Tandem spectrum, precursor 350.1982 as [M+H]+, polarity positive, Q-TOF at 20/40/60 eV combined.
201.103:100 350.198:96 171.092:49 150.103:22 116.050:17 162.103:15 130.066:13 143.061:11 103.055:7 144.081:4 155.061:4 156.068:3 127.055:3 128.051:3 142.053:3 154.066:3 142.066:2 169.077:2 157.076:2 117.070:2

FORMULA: C20H23N5O
SMILES: c1cc(C#N)cc(C2CN(Cc3nnc(C4CC4)n3C3CC3)CCO2)c1
